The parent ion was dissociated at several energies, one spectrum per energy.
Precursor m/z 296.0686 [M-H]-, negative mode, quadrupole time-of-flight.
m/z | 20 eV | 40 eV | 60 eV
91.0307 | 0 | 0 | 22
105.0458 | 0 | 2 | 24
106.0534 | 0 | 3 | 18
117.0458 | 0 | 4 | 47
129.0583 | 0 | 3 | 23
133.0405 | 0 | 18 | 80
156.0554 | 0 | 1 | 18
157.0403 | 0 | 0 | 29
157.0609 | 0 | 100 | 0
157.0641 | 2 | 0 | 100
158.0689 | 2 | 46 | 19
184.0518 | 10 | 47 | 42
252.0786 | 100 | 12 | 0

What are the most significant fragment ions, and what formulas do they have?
252.0786 C14H10N3O2-, 184.0518 C10H6N3O-
Based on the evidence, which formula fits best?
C15H11N3O4
Give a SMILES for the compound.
c1cc(NC(=O)c2ccoc2)ccc1-n1ccc(C(=O)O)n1
Annotated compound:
1-[4-(furan-3-amido)phenyl]-1H-pyrazole-3-carboxylic acid
